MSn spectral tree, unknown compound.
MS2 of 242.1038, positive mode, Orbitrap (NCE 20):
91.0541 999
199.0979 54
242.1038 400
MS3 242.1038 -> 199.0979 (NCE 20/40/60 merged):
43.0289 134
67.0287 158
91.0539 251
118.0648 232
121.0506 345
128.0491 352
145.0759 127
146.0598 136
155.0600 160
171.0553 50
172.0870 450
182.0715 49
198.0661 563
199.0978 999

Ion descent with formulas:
C12H12N5O+ -(CHNO)-> C11H11N4+
Which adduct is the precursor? [M+H]+
Provide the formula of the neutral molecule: C12H11N5O
Class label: Purines and purine derivatives
Proposed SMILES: Nc1nc(OCc2ccccc2)c2[nH]cnc2n1
Which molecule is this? o6-benzylguanine
